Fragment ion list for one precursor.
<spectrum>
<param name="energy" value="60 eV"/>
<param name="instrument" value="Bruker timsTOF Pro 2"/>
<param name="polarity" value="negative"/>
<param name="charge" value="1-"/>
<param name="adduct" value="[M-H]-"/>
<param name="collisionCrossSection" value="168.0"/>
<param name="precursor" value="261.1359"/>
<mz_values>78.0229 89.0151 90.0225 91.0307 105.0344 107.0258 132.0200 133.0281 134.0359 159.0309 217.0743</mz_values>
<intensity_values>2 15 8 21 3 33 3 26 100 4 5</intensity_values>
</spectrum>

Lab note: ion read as [M-H]-, so M = 261.1359 + 1.0073 = 262.1432 Da.
Mass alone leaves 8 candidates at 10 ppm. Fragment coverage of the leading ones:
C13H18N4O2 +0.8 ppm, 100%
C8H19ClN8 +4.0 ppm, 80%
C11H23N2O3P -5.5 ppm, 51%
C12H23ClN2O2 -6.2 ppm, 48%
Assigned: C13H18N4O2; ppm error +0.8; rings + double bonds 7.
So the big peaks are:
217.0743 C10H9N4O2-, loss of C3H8
159.0309 C7H3N4O-, loss of C6H14O
134.0359 C6H4N3O-, loss of C7H13NO
Identified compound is N-(3-methylpentan-3-yl)-2-oxo-1H,2H,3H-imidazo[4,5-b]pyridine-5-carboxamide; C13H18N4O2; CCC(C)(CC)NC(=O)c1ccc2[nH]c(=O)[nH]c2n1
